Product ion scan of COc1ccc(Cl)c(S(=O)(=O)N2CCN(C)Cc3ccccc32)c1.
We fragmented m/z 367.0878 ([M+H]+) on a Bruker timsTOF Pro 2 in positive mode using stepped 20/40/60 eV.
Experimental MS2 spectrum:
BEGIN PEAKS
moz:91.0545 | int:10 | ion:C7H7+
moz:117.0577 | int:47 | ion:C8H7N+
moz:118.0654 | int:100 | ion:C8H8N+
moz:130.0656 | int:31 | ion:C9H8N+
moz:147.0922 | int:17 | ion:C9H11N2+
moz:161.1078 | int:19 | ion:C10H13N2+
moz:162.1153 | int:17 | ion:C10H14N2+
moz:367.0888 | int:58 | ion:C17H20ClN2O3S+
END PEAKS
CCS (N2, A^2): 176.2
